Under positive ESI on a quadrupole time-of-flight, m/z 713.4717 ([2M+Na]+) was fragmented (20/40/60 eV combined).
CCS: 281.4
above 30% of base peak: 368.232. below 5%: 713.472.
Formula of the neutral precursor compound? C20H31N3O2
